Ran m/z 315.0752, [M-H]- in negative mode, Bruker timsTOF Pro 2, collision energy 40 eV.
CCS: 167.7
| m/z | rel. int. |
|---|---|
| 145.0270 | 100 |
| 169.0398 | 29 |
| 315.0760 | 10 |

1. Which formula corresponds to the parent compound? C17H11F3N2O
2. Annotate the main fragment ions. 169.0398 C10H5N2O-; 145.0270 C7H4F3-
3. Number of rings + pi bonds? 12
4. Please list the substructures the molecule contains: amide; benzene ring; pyridine; trifluoromethyl
5. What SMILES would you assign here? O=C(Nc1cccc2cnccc12)c1cccc(C(F)(F)F)c1
